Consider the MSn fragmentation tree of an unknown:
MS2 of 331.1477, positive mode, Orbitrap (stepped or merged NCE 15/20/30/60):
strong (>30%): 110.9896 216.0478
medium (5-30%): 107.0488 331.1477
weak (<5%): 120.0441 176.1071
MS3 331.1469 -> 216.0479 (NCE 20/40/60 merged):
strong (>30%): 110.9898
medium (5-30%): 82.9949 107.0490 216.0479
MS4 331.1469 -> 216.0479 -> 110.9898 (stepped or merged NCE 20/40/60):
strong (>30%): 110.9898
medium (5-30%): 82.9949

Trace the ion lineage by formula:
C18H23N2O2S+ -(C6H13NO)-> C12H10NOS+ -(C7H7N)-> C5H3OS+
{"adduct": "[M+H]+", "formula": "C18H22N2O2S", "smiles": "CC1CN(Cc2ccc(NC(=O)c3cccs3)cc2)CC(C)O1"}
